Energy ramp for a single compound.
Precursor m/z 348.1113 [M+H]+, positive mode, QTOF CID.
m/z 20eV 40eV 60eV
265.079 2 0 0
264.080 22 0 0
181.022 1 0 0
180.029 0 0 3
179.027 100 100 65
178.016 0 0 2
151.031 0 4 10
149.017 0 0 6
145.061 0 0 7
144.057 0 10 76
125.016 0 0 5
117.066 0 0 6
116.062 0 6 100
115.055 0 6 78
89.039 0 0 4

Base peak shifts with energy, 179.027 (C10H8ClO+) first, then 116.062 (C9H8+) at the top of the ramp.
1. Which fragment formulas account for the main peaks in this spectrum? 264.080 C14H15ClNO2+, 179.027 C10H8ClO+, 151.031 C9H8Cl+, 116.062 C9H8+, 115.055 C9H7+
2. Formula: C17H18ClN3O3
3. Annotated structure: o1c(C)nnc1C1CC(O)CN1CC1=Cc2cc(Cl)ccc2OC1
